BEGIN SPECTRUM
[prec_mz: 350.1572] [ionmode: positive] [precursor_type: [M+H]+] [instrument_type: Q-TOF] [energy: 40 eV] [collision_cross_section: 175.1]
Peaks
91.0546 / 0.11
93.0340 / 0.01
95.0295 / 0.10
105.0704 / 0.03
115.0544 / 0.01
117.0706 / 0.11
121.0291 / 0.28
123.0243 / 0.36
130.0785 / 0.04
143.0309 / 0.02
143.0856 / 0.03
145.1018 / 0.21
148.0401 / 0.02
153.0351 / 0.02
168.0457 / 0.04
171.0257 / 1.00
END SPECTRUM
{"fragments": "171.0257 C8H5F2O2+; 168.0457 C8H7FNO2+; 123.0243 C7H4FO+; 95.0295 C6H4F+; 91.0546 C7H7+", "formula": "C19H21F2NO3", "groups": "amide, alcohol, benzene ring", "smiles": "CC(CO)(CNC(=O)c1ccccc1OC(F)F)Cc1ccccc1"}
